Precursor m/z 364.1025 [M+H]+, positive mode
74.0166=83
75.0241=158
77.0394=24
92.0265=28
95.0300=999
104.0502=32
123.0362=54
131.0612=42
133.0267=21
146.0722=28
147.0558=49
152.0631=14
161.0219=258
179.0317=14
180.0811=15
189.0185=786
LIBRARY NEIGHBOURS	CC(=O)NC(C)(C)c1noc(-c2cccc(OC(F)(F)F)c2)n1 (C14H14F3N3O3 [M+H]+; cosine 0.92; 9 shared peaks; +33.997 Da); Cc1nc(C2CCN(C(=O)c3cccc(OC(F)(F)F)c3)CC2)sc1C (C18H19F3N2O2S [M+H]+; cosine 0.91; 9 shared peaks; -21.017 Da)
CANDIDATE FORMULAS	C16H12F3N5O2 (+2.5 ppm), C14H22Cl2F3NO2 (-7.6 ppm), C18H15F2NO5 (+9.3 ppm), C15H20Cl2FN3O2 (+9.8 ppm); 109 CHNOPSFCl formulas within 10 ppm
FORMULA	C16H12F3N5O2
PRECURSOR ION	C16H13F3N5O2+
FRAGMENTS	161.0219 C7H4F3O+
SMILES	n1cn(-c2ccc(C)c(NC(=O)c3ccc(OC(F)(F)F)cc3)c2)nn1
INSTRUMENT	Bruker timsTOF Pro 2
COLLISION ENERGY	60 eV
CCS	192.6
